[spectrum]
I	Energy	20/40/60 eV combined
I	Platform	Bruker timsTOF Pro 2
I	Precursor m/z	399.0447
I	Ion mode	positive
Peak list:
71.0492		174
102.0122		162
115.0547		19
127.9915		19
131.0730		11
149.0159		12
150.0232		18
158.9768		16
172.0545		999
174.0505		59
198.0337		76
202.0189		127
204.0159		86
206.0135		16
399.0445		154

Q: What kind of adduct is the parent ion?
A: [M+H]+
Q: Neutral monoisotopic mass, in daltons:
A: 398.0371
Q: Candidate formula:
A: C16H16Cl2N4O2S
Q: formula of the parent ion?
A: C16H17Cl2N4O2S+
Q: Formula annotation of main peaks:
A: 172.0545 C6H10N3OS+; 102.0122 C2H4N3S+; 71.0492 C4H7O+
Q: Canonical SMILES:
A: O=C(Nc1nnc(C2CCCO2)s1)NC1CC1c1c(Cl)cccc1Cl
